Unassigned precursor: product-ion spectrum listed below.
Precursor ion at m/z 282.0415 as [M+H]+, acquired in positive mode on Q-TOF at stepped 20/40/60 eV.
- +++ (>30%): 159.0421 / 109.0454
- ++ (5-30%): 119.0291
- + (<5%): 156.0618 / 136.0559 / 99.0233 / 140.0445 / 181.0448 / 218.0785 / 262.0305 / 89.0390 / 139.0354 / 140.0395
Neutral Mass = 281.0333
Precursor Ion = C10H11F3NO3S+
Fragments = 159.0421 C8H6F3+; 119.0291 C8H4F+
Formula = C10H10F3NO3S
Rdbe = 5
Smiles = NC(=O)CS(=O)(=O)Cc1cccc(C(F)(F)F)c1
